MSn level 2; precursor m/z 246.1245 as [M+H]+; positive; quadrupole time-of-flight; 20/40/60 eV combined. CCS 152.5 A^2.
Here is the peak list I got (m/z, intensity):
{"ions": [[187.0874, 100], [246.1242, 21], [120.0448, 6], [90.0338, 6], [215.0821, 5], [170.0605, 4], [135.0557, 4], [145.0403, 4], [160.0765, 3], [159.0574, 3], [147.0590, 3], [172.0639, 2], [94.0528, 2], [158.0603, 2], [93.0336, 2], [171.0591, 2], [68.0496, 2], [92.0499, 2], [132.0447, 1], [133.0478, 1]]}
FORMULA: C13H15N3O2
SMILES: CNC(=O)C1CCCN1c1nc2ccccc2o1
